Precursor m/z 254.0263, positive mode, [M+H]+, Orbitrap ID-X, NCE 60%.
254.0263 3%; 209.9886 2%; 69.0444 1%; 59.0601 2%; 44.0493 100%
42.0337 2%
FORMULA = C9H8ClN5S
CLASS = Organoheterocyclic compounds > Benzothiadiazoles
SMILES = Clc1ccc2nsnc2c1NC1=NCCN1
NAME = tizanidine
